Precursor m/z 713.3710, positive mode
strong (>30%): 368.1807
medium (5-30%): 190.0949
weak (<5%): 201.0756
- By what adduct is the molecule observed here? [2M+Na]+
- Which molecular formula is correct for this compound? C16H23N7O2
- Main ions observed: 368.1807 C16H23N7NaO2+, 201.0756 C8H10N4NaO+, 190.0949 C8H13N3NaO+
- What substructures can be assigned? urea; morpholine; pyrazole
- Enter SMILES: Cc1nc2n(n1)CCCC2NC(=O)N1CCOC(Cn2cccn2)C1
- Which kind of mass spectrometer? Bruker timsTOF Pro 2
- Energy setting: 20/40/60 eV combined
- Collision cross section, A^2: 243.7
